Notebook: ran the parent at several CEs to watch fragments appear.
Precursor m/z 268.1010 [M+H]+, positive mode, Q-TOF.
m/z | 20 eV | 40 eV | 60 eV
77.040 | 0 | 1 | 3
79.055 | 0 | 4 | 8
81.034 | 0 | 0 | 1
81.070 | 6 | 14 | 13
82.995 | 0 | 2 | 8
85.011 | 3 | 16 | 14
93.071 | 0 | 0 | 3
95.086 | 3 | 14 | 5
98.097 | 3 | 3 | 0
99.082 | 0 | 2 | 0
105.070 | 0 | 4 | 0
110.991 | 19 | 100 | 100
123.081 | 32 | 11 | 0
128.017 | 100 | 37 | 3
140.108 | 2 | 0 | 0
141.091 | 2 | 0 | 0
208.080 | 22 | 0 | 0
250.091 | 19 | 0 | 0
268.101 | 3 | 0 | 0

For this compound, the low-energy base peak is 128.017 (C5H6NOS+) and the high-energy base peak is 110.991 (C5H3OS+).
{"fragments": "250.091 C13H16NO2S+; 208.080 C11H14NOS+; 128.017 C5H6NOS+; 123.081 C8H11O+; 110.991 C5H3OS+; 95.086 C7H11+; 85.011 C4H5S+; 81.070 C6H9+", "formula": "C13H17NO3S", "smiles": "O=C(O)CC1(NC(=O)c2cccs2)CCCCC1"}
